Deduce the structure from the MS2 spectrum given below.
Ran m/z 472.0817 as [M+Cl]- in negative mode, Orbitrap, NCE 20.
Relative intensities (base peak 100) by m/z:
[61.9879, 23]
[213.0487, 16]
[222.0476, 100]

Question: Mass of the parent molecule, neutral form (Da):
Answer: 437.1122
Question: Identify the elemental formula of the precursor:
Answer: C22H17ClF2N5OS-
Question: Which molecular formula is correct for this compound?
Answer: C22H17F2N5OS
Question: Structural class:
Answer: Benzene and substituted derivatives / Phenylpropanes
Question: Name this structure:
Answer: Isavuconazole
Question: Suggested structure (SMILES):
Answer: c1(C#N)ccc(-c2csc(C(C)C(O)(Cn3cncn3)c3cc(F)ccc3F)n2)cc1
